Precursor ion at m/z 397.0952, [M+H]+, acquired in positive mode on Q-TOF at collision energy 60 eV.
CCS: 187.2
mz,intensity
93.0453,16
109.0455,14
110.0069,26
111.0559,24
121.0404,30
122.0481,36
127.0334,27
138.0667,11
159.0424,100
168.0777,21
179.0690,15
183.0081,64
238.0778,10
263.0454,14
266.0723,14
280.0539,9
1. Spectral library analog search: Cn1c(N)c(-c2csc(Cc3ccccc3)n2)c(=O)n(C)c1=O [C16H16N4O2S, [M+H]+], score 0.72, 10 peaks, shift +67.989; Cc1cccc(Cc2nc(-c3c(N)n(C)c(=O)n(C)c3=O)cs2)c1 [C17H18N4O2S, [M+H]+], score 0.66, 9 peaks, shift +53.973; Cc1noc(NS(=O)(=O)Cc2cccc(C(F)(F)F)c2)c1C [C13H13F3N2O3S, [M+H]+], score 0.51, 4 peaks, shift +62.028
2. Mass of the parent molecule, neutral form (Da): 396.0868
3. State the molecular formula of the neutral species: C17H15F3N4O2S
4. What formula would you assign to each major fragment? 280.0539 C15H10N3OS+; 159.0424 C8H6F3+; 138.0667 C6H8N3O+
5. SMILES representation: Cn1c(N)c(-c2csc(Cc3cccc(C(F)(F)F)c3)n2)c(=O)n(C)c1=O
